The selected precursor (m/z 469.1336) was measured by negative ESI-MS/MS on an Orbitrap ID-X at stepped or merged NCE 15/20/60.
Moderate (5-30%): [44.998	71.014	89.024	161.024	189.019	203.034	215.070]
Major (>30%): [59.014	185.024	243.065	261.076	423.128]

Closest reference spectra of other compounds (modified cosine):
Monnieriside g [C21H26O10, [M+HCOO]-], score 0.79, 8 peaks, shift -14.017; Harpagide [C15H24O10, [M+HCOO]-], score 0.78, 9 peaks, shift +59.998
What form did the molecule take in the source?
[M+HCOO]-
Provide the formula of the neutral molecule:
C20H24O10
Assign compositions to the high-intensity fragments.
423.128 C20H23O10-, 261.076 C14H13O5-, 243.065 C14H11O4-, 203.034 C11H7O4-, 189.019 C10H5O4-, 185.024 C11H5O3-, 71.014 C3H3O2-, 59.014 C2H3O2-
Unsaturation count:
9
What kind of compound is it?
Phenylpropanoids and polyketides > Coumarins and derivatives > Furanocoumarins
Proposed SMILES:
CC(C)(O)C1Oc2cc3oc(=O)ccc3cc2C1OC1OC(CO)C(O)C(O)C1O
